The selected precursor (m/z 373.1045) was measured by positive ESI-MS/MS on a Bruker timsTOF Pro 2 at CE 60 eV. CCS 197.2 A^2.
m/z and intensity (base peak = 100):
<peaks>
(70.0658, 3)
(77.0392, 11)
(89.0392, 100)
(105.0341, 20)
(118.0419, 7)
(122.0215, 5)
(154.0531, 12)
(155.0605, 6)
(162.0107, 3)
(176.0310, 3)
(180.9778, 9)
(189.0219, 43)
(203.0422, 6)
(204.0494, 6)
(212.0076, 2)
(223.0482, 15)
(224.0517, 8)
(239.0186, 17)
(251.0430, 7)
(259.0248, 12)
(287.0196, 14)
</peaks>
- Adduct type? [M+H]+
- Anyone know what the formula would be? C16H16ClF3N4O
- Compound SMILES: c1cc(C(=O)NC2CCNC2)ccc1Cn1cc(Cl)c(C(F)(F)F)n1
- Compound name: 4-{[4-chloro-3-(trifluoromethyl)-1H-pyrazol-1-yl]methyl}-N-(pyrrolidin-3-yl)benzamide
